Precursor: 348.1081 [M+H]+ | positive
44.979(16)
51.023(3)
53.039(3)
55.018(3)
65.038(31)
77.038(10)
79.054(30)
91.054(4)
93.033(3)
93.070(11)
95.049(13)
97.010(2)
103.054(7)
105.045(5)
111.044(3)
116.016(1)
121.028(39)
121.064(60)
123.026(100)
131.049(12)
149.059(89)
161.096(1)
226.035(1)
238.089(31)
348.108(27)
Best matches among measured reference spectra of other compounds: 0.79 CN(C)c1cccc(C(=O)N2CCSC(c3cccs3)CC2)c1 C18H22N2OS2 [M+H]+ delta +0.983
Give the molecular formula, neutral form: C18H21NO2S2
Exercise: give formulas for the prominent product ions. 149.059 C9H9O2+, 123.026 C7H7S+, 121.064 C8H9O+, 121.028 C7H5O2+, 65.038 C5H5+
Candidate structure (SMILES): CCOc1ccccc1C(=O)N1CCSC(c2cccs2)CC1
Instrument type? Orbitrap ID-X, MSn scans merged into one pseudo-MS2
CE: merged NCE 15/20/40/60
